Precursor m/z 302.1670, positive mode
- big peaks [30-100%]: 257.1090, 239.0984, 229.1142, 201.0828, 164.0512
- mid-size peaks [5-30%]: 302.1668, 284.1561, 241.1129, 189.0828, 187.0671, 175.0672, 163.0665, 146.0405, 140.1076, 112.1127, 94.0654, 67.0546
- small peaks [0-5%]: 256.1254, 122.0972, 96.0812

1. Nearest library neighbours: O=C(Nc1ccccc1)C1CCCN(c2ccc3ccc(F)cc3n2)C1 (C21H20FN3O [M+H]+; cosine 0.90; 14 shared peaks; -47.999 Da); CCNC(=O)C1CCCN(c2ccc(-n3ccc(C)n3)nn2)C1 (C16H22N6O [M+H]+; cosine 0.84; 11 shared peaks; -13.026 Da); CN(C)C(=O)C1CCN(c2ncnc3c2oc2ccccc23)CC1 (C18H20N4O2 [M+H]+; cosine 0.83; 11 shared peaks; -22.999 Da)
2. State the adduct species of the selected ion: [M+H]+
3. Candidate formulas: C19H24ClN (0.0 ppm), C17H20FN3O (+2.3 ppm), C7H21F2N9S (-3.8 ppm), C12H26F2NO3P (-7.0 ppm), C13H26ClF2NO2 (-7.6 ppm); 20 CHNOPSFCl formulas within 10 ppm
4. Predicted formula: C17H20FN3O
5. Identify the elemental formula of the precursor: C17H21FN3O+
6. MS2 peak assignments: 257.1090 C15H14FN2O+; 239.0984 C15H12FN2+; 229.1142 C14H14FN2+; 201.0828 C12H10FN2+; 175.0672 C10H8FN2+
7. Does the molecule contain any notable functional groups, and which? amide; benzene ring; pyridine; piperidine; aryl fluoride
8. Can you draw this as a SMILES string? CCNC(=O)C1CCCN(c2ccc3ccc(F)cc3n2)C1
9. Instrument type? Bruker timsTOF Pro 2
10. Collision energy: 40 eV
11. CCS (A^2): 168.5
